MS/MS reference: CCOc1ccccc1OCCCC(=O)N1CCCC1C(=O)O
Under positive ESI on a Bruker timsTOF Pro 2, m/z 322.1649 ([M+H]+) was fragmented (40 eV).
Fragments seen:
Tall [30-100%]: 184.0975. Medium [5-30%]: 70.0662	114.0558	116.0714	207.0145. Short [0-5%]: 138.0925.
CCS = 173.5
